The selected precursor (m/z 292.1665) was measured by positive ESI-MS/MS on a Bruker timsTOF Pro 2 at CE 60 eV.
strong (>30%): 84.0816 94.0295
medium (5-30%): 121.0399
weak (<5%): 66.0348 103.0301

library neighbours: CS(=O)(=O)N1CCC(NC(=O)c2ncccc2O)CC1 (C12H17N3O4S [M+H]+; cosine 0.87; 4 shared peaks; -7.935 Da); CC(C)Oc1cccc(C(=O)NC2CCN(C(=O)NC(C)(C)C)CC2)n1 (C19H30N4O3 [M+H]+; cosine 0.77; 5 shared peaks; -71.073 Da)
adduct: [M+H]+
formula: C15H21N3O3
smiles: CC(C)Oc1cccc(C(=O)NC2CCCCNC2=O)n1
